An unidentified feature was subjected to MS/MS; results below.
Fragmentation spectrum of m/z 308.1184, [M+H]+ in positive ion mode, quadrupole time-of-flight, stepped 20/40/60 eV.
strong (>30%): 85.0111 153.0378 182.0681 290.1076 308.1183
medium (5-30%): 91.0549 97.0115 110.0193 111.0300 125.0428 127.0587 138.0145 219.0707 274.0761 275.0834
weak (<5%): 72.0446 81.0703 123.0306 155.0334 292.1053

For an [M+H]+ ion, the uncharged species has mass 308.1184 - 1.0073 = 307.1111 Da.
41 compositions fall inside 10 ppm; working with C13H17N5O2S (+2.7 ppm; RDBE 8).
Interpretation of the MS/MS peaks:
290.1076 C13H16N5OS+, loss of water (H2O)
275.0834 C12H13N5OS+, loss of CH5O
182.0681 C6H8N5O2+, loss of C7H10S
153.0378 C8H9OS+, loss of C5H9N5O
127.0587 C7H11S+, loss of C6H7N5O2
125.0428 C7H9S+, loss of C6H9N5O2
111.0300 C3H3N4O+, loss of C10H15NOS
110.0193 C6H6S+, loss of C7H12N5O2
85.0111 C4H5S+, loss of C9H13N5O2
So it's CNC(=O)Cn1cnc(NC(=O)c2ccc(C(C)C)s2)n1, which fits C13H17N5O2S.
